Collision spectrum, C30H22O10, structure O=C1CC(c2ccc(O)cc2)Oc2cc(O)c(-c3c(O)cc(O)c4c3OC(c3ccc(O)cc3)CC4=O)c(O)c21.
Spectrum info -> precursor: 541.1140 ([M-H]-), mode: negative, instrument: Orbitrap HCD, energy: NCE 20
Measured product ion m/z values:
541.1123 100 C30H21O10-
395.0746 30 C21H15O8-
311.0553 42 C17H11O6-
229.0504 45 C13H9O4-
